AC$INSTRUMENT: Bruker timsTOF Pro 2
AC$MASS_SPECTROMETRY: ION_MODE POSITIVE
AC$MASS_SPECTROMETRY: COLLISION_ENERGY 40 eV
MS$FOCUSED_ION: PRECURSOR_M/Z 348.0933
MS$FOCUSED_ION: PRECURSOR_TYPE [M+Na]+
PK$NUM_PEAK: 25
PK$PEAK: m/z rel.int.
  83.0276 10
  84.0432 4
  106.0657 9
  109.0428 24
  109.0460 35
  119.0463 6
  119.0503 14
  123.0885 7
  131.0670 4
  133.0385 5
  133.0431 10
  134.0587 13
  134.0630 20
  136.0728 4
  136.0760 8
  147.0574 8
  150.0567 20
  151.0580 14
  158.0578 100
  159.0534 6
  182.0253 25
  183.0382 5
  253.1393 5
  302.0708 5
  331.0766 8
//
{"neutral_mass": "325.1038", "precursor_ion": "C15H14F3N3NaO2+", "formula": "C15H14F3N3O2", "rdbe": "9", "smiles": "Cc1cc(C)c(CNC(=O)c2ccc(C(F)(F)F)cn2)c(=O)[nH]1"}
